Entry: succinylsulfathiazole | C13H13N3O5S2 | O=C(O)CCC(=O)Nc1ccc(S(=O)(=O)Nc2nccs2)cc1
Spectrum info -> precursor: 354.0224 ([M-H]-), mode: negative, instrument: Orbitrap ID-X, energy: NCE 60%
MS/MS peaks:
97.994 100
107.037 66
92.050 59
91.042 36
155.004 20
148.076 13
99.008 13
65.014 11
156.012 10
55.018 4
57.975 4
147.069 3
